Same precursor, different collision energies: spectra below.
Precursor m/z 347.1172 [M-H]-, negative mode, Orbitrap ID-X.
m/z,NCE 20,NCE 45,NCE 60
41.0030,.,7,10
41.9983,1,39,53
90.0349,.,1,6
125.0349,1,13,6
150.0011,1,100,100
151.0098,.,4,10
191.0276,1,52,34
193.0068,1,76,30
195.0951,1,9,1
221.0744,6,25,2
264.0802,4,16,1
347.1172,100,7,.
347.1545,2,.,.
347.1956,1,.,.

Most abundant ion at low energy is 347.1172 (C16H19N4O3S-); at high energy it is 150.0011 (C7H4NOS-).
What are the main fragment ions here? 264.0802 C12H14N3O2S-; 221.0744 C11H13N2OS-; 193.0068 C8H5N2O2S-; 191.0276 C9H7N2OS-; 150.0011 C7H4NOS-; 125.0349 C5H5N2O2-; 41.9983 CNO-
Suggest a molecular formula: C16H20N4O3S
Output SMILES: c12c(sc(NC(=O)c3cc(C)on3)c1C(N)=O)CN(C(C)C)CC2
